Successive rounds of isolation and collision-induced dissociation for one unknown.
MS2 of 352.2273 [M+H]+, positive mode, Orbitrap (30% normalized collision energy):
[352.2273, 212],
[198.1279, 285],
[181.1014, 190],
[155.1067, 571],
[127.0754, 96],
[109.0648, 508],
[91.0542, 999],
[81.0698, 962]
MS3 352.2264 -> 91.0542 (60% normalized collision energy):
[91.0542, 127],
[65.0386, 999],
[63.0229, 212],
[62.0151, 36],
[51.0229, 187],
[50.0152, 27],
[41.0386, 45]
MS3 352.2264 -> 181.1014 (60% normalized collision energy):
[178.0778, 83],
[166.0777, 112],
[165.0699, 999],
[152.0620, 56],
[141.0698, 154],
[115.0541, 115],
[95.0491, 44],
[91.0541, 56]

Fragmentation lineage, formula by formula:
C23H30NO2+ -(C16H23NO2)-> C7H7+
C23H30NO2+ -(C9H17NO2)-> C14H13+
Q: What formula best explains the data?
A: C23H29NO2
Q: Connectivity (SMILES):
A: CCOC(=O)C1CCC(N(Cc2ccccc2)Cc2ccccc2)CC1
